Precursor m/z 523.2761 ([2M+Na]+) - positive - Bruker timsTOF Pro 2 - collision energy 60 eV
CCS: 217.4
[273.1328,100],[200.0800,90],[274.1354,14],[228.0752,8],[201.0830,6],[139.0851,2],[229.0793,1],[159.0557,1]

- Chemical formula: C12H18N4O2
- Which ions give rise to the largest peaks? 273.1328 C12H18N4NaO2+, 228.0752 C10H11N3NaO2+, 200.0800 C9H11N3NaO+
- Enter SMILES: C(=O)(NC(C)C(=O)N(C)C)c1n[nH]c2c1CCC2
